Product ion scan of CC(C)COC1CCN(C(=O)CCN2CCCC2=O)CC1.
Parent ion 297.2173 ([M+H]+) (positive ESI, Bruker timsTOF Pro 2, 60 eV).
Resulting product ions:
strong (>30%): 70.066 [C4H8N+] 98.061 [C5H8NO+]
medium (5-30%): 69.035 [C4H5O+] 84.082 [C5H10N+] 86.061 [C4H8NO+]
weak (<5%): 68.050 [C4H6N+]
Ion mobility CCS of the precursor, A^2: 177.5
